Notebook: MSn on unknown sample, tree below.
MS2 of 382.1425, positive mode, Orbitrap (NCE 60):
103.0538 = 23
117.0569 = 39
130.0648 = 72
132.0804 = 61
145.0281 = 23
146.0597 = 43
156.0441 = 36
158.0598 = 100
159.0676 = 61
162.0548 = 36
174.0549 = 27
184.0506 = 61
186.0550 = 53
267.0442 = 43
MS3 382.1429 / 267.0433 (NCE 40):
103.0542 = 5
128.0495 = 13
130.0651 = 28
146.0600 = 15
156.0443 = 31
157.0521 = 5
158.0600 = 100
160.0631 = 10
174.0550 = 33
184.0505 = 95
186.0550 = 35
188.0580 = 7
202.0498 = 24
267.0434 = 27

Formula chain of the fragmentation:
C17H24N3O5S+, minus C6H13NO gives C11H11N2O4S+
Q: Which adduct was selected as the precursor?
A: [M+H]+
Q: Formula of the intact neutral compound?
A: C17H23N3O5S
Q: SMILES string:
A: COc1ccc(-c2c(C)noc2NC(C)=O)cc1S(=O)(=O)NC(C)(C)C
Q: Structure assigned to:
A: N-{4-[3-(TERT-BUTYLSULFAMOYL)-4-METHOXYPHENYL]-3-METHYL-1,2-OXAZOL-5-YL}ACETAMIDE
